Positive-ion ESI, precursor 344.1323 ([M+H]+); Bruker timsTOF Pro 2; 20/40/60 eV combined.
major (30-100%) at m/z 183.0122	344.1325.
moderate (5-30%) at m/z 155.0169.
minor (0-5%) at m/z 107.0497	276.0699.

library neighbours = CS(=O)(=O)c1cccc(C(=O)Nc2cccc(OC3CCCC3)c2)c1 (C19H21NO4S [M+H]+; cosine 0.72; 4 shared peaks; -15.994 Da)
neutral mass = 343.1242
formula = C19H21NO3S
smiles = CC1CCCN(C(=O)c2cccc(S(C)(=O)=O)c2)c2ccccc21
